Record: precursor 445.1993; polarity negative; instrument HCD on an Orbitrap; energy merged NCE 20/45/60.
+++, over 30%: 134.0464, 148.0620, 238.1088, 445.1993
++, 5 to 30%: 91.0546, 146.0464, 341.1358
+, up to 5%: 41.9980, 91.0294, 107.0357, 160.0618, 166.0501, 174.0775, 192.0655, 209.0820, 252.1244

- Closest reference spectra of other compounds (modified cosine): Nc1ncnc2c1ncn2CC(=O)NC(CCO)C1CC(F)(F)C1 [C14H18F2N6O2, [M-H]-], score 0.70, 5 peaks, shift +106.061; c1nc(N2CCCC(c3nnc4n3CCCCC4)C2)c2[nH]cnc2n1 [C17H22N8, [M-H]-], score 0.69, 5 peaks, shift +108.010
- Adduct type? [M-H]-
- Monoisotopic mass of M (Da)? 446.2066
- What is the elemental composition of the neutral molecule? C24H26N6O3
- What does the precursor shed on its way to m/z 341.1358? C8H8
- Structural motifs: amide; methoxy; benzene ring; pyrazole; pyrimidine
- Resolved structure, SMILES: COc1cc(OC)cc(C(=O)NCCn2ncc3c(NCCc4ccccc4)ncnc32)c1
